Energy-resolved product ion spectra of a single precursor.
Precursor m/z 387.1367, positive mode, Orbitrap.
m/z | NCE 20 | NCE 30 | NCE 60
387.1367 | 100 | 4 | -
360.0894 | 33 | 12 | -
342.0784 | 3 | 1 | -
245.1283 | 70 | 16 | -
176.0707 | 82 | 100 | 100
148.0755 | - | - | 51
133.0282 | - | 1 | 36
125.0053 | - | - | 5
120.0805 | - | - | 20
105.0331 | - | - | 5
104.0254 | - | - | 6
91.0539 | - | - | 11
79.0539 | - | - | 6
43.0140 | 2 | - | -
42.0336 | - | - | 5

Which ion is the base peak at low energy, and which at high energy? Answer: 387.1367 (C20H23N2O4S+) and 176.0707 (C10H10NO2+), respectively.
1. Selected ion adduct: [M+H]+
2. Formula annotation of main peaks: 245.1283 C14H17N2O2+; 176.0707 C10H10NO2+; 148.0755 C9H10NO+; 133.0282 C8H5O2+; 120.0805 C8H10N+; 91.0539 C7H7+
3. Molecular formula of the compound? C20H22N2O4S
4. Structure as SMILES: CN(C)C(=O)c1cccc(C(=O)NC2CC(S(=O)(=O)c3ccccc3)C2)c1
